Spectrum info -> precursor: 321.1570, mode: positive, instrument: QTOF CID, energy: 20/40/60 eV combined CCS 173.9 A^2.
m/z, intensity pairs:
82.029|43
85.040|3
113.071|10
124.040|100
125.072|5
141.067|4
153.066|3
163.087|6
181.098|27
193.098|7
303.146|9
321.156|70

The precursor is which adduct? [M+H]+
What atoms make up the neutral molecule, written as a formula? C15H20N4O4
Resolved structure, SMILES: CCn1cc(OC2COCC2NC(=O)c2c(C)noc2C)cn1
